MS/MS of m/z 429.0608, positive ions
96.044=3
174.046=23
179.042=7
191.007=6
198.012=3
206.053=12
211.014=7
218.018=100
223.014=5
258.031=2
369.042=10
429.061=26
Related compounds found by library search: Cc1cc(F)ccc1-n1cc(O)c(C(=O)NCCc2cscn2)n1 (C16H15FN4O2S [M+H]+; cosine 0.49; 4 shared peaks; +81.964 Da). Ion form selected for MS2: [M+H]+. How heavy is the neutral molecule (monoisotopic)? 428.0530. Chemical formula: C18H10F6N4S. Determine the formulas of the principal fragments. 369.042 C18H8F3N4S+, 223.014 C10H5F2N2S+. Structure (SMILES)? FC(F)(F)c1ccc(Nc2nc(-c3c(C(F)(F)F)nc4ccccn34)cs2)cc1. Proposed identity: Antitumor Compound 1. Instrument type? Orbitrap ID-X. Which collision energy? NCE 20/60 merged.
